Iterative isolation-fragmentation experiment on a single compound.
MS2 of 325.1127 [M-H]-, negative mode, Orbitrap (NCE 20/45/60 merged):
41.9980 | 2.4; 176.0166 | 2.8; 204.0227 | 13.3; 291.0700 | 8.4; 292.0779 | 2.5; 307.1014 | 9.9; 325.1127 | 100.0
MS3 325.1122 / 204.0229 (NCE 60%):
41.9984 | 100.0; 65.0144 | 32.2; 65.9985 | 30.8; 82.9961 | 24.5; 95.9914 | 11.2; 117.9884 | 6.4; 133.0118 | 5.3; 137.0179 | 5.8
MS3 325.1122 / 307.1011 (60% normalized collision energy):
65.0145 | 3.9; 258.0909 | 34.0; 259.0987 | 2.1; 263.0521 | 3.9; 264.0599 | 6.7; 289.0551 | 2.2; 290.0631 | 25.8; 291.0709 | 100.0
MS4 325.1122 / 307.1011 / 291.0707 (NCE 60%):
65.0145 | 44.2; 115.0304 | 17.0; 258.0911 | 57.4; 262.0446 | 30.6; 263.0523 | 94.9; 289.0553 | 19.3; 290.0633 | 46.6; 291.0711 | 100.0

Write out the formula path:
C17H17N4OS-, minus C8H11N gives C9H6N3OS-
C17H17N4OS-, minus H2O gives C17H15N4S-, minus CH4 gives C16H11N4S-
{"formula": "C17H18N4OS", "smiles": "Cc1sc(-c2ccn[nH]2)cc1NC(=O)c1cccc(N(C)C)c1", "name": "3-(DIMETHYLAMINO)-N-[2-METHYL-5-(1H-PYRAZOL-5-YL)THIOPHEN-3-YL]BENZAMIDE"}
